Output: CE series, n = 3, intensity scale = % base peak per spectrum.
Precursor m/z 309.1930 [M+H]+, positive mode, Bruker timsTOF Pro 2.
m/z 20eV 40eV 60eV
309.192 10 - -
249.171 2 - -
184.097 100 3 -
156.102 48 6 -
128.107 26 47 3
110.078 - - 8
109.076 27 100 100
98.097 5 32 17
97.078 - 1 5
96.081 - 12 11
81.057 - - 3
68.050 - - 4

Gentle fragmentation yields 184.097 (C9H14NO3+) as the main ion, while stronger fragmentation makes 109.076 (C6H9N2+) the main ion.
1. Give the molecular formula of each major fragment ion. 184.097 C9H14NO3+; 156.102 C8H14NO2+; 128.107 C7H14NO+; 109.076 C6H9N2+; 98.097 C6H12N+; 96.081 C6H10N+
2. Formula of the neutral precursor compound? C15H24N4O3
3. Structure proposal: c1(C)cc(CNC(=O)CN2CCCCC(OC)C2=O)n(C)n1
